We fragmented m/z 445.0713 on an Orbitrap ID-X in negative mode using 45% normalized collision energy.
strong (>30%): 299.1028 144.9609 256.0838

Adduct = [M-H]-
Neutral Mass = 446.0800
Precursor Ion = C22H19Cl2N2O4-
Fragments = 299.1028 C16H15N2O4-; 256.0838 C14H12N2O3-; 144.9609 C6H3Cl2-
Formula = C22H20Cl2N2O4
Rdbe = 13
Groups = amide, imide, methoxy, benzene ring, aryl chloride
Smiles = COc1ccc(N2C(=O)C3CCCCC3C2=O)cc1NC(=O)c1ccc(Cl)cc1Cl
